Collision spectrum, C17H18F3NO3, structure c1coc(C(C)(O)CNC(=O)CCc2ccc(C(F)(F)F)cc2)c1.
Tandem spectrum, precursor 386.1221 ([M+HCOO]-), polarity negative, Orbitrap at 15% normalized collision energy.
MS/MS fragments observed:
productMz <- c(386.122, 340.116, 272.090, 61.988, 44.998)
rel_int <- c(4, 100, 14, 19, 87)
annotation <- c(NA, "C17H17F3NO3-", NA, NA, NA)
